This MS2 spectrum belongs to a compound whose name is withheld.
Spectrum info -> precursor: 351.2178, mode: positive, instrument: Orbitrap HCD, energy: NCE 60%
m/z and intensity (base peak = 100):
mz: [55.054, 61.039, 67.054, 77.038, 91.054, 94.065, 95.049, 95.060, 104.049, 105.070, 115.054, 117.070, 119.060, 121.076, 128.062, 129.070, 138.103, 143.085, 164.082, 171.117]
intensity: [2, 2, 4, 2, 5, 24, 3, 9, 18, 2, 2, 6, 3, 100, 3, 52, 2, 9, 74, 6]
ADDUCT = [M+H]+
FORMULA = C21H26N4O
SMILES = O=C(NC1CCc2nc[nH]c2C1)NC1C2CCC1Cc1ccccc1C2
